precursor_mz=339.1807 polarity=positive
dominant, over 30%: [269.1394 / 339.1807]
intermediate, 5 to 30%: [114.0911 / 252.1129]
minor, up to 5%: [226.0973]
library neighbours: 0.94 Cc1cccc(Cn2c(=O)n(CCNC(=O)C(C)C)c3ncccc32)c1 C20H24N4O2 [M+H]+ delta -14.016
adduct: [M+H]+
formula: C19H22N4O2
fragments: 269.1394 C15H17N4O+; 252.1129 C15H14N3O+; 226.0973 C13H12N3O+; 114.0911 C6H12NO+
smiles: CCCC(=O)NCCn1c(=O)n(Cc2ccccc2)c2cccnc21
name: N-(2-{1-BENZYL-2-OXO-1H,2H,3H-IMIDAZO[4,5-B]PYRIDIN-3-YL}ETHYL)BUTANAMIDE
instrument: Orbitrap ID-X
collision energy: NCE 20
